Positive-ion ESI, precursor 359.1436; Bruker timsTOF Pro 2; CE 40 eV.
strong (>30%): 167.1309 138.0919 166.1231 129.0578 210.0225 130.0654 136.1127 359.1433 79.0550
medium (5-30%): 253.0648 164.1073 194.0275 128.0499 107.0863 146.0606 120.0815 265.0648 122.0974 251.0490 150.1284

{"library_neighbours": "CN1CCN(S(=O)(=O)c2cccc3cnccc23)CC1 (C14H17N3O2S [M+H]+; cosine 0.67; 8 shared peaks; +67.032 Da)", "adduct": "[M+H]+", "neutral_mass": "358.1351", "formula": "C19H22N2O3S", "precursor_ion": "C19H23N2O3S+", "fragments": "167.1309 C10H17NO+; 166.1231 C10H16NO+; 138.0919 C8H12NO+; 130.0654 C9H8N+; 129.0578 C9H7N+", "groups": "sulfonamide, benzene ring, pyridine, morpholine", "name": "4'-(isoquinoline-8-sulfonyl)spiro[bicyclo[2.2.1]heptane-2,2'-morpholine]", "smiles": "O=S(=O)(c1cccc2ccncc12)N1CCOC2(CC3CCC2C3)C1"}
